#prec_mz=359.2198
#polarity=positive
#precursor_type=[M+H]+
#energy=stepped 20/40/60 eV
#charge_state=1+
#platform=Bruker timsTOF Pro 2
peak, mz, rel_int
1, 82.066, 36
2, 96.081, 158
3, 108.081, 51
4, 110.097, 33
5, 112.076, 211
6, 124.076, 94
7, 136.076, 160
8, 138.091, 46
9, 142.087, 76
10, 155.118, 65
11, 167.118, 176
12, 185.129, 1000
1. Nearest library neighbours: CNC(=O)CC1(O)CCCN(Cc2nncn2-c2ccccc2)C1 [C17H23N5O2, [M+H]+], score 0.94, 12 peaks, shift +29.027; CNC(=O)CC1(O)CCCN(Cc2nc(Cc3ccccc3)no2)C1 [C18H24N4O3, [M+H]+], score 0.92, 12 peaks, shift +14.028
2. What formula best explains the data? C18H26N6O2
3. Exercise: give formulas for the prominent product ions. 185.129 C9H17N2O2+, 167.118 C9H15N2O+, 155.118 C8H15N2O+, 142.087 C7H12NO2+, 136.076 C8H10NO+, 124.076 C7H10NO+, 112.076 C6H10NO+, 96.081 C6H10N+
4. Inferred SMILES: CNC(=O)CC1(O)CCCN(Cc2nnnn2-c2c(C)cccc2C)C1
